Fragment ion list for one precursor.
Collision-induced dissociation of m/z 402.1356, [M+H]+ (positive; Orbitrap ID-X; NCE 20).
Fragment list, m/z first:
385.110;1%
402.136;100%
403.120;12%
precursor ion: C22H17FN5O2+
formula: C22H16FN5O2
smiles: NC(=O)c1cc(NC(=O)c2cn(-c3ccccc3)nc2-c2ccncc2)ccc1F
